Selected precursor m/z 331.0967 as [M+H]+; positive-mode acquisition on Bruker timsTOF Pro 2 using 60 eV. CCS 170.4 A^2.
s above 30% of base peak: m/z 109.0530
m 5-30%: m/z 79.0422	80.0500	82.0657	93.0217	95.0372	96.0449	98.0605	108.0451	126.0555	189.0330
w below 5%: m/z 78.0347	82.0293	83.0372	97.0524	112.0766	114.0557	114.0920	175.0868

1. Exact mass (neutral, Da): 330.0886
2. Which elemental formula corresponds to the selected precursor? C13H19N2O6S+
3. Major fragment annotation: 109.0530 C6H7NO+, 108.0451 C6H6NO+, 93.0217 C5H3NO+, 82.0657 C5H8N+, 80.0500 C5H6N+
4. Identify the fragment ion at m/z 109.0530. C6H7NO+
5. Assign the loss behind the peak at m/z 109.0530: C7H12NO5S
6. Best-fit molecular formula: C13H18N2O6S
7. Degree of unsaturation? 6
8. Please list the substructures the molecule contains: carboxylic acid, methoxy, sulfonamide, pyridine, pyrrolidine
9. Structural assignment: COCC1(C(=O)O)CCCN1S(=O)(=O)c1cncc(OC)c1
